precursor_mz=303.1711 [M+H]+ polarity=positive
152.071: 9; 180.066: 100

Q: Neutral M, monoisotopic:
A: 302.1630
Q: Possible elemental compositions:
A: C10H22N8OS (+0.3 ppm), C12H25F3N2OS (-0.5 ppm), C9H24ClFN6O2 (+1.6 ppm), C17H22N2O3 (+2.6 ppm); 11 CHNOPSFCl formulas within 5 ppm
Q: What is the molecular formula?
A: C17H22N2O3
Q: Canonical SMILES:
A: C1C2C=CC1C(CNC(=O)Cn1cc(OC)c(=O)cc1C)C2
Q: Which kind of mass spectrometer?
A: Orbitrap ID-X
Q: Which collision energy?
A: NCE 30%
